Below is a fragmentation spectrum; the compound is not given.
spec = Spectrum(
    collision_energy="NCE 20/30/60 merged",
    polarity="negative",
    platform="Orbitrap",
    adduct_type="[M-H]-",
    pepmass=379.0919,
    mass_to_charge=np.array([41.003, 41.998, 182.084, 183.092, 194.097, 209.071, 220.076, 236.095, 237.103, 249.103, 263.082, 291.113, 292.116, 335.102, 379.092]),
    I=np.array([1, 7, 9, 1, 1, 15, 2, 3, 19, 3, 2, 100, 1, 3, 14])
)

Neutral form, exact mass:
380.1008
Ion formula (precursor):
C20H15N2O6-
MS2 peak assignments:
291.113 C18H15N2O2-, 237.103 C15H13N2O-, 209.071 C13H9N2O-, 182.084 C12H10N2-, 41.998 CNO-
Identify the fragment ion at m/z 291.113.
C18H15N2O2-
Fragment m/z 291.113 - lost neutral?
C2O4
Substructure-indicative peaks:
41.998 = cyanate
What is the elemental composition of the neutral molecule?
C20H16N2O6
Hydrogen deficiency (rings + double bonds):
14
What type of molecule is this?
Benzenoids > Benzene and substituted derivatives > Biphenyls and derivatives
Which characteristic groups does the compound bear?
carboxylic acid, amide, benzene ring
Q: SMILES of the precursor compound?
O=C(O)C=CC(=O)Nc1ccc(-c2ccc(NC(=O)C=CC(=O)O)cc2)cc1
